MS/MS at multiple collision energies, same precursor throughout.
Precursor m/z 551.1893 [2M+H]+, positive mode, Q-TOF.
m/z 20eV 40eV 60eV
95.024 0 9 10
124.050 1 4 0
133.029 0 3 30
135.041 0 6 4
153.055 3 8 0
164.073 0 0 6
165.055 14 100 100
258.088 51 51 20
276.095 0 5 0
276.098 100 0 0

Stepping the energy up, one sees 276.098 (C13H14N3O4+) lose its lead to 165.055 (C9H9O3+).
FRAGMENTS: 276.098 C13H14N3O4+, 258.088 C13H12N3O3+, 165.055 C9H9O3+, 133.029 C8H5O2+
FORMULA: C13H13N3O4
SMILES: COc1ccc(CNC(=O)c2cn[nH]c2)cc1C(=O)O
NAME: 2-methoxy-5-{[(1H-pyrazol-4-yl)formamido]methyl}benzoic acid
